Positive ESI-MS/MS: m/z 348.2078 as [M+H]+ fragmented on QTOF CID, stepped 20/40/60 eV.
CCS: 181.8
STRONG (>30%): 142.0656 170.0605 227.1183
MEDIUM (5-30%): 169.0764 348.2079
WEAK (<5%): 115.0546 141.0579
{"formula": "C22H25N3O", "rdbe": "12", "smiles": "CCN(CCCNC(=O)Cc1cccc2cccnc12)c1ccccc1"}
